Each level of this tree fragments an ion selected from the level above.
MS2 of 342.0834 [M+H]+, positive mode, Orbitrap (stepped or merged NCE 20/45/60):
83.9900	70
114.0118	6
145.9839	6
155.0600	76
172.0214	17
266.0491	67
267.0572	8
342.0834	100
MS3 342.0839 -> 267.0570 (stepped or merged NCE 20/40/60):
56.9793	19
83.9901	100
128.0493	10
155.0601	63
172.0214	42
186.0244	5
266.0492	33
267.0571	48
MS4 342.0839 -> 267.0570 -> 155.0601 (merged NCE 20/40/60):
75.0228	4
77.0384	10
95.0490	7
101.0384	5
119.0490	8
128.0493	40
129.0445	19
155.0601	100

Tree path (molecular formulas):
C16H16N5S2+ -(C3H7S)-> C13H9N5S+
What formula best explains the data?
C16H15N5S2
Annotated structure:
c1(-c2nn3c(CSC(C)C)nnc3s2)cccc2cccnc12
